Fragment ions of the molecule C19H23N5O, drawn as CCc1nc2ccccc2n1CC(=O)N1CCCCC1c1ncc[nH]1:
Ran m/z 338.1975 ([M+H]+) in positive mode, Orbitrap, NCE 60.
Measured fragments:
(69.0444, 14) "C3H5N2+"
(81.0444, 5) "C4H5N2+"
(84.0804, 35) "C5H10N+"
(92.0491, 6) "C6H6N+"
(109.0393, 8)
(119.0600, 4) "C7H7N2+"
(131.0600, 13) "C8H7N2+"
(144.0679, 8) "C9H8N2+"
(147.0914, 6) "C9H11N2+"
(159.0913, 100) "C10H11N2+"
(187.0864, 44) "C11H11N2O+"
(192.1129, 8) "C10H14N3O+"
